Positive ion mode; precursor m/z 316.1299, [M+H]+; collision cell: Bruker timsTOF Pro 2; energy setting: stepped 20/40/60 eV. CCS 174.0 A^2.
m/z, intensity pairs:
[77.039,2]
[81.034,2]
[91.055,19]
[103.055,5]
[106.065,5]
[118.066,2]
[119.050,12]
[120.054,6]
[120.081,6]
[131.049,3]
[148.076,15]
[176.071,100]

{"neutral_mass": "315.1219", "precursor_ion": "C16H18N3O4+", "fragments": "176.071 C10H10NO2+, 148.076 C9H10NO+, 120.081 C8H10N+, 119.050 C8H7O+, 106.065 C7H8N+, 103.055 C8H7+, 91.055 C7H7+", "diagnostic_ions": "91.055 = benzyl/tropylium; 77.039 = phenyl", "formula": "C16H17N3O4", "rdbe": "10", "groups": "lactam; urea; benzene ring; furan", "smiles": "CC(NC(=O)NCc1ccco1)c1ccc2c(c1)NC(=O)CO2", "name": "3-[(furan-2-yl)methyl]-1-[1-(3-oxo-3,4-dihydro-2H-1,4-benzoxazin-6-yl)ethyl]urea"}
